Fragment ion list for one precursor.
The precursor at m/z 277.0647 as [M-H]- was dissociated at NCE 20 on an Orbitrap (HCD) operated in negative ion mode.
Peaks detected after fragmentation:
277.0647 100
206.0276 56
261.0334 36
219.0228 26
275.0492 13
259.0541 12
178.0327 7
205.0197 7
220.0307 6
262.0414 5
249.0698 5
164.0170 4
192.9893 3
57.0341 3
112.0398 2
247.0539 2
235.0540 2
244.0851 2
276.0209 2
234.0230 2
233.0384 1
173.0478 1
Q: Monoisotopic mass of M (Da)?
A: 278.0725
Q: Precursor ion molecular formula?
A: C13H13N2O3S-
Q: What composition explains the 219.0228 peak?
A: C10H7N2O2S-
Q: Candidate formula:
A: C13H14N2O3S
Q: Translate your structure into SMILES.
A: CC1(O)CN(C(=O)c2ccc3c(c2)NC(=O)CS3)C1
